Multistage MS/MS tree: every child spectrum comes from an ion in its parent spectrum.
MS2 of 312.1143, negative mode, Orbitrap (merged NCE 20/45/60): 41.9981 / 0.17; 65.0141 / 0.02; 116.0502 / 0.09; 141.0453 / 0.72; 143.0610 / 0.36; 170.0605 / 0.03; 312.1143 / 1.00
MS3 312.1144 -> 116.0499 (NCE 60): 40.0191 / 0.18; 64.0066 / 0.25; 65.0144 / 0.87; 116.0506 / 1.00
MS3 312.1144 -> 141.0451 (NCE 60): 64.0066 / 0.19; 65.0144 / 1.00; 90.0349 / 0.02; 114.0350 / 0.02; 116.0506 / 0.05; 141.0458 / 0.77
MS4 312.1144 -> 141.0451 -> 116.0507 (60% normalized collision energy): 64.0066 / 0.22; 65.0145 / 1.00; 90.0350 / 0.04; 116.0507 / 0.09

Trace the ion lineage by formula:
C20H14N3O- -(C12H8N2O)-> C8H6N-
C20H14N3O- -(C11H9NO)-> C9H5N2-
Question: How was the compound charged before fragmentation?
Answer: [M-H]-
Question: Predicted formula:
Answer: C20H15N3O
Question: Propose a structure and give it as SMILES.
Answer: O=C(NN=Cc1c[nH]c2ccccc12)c1cccc2ccccc12
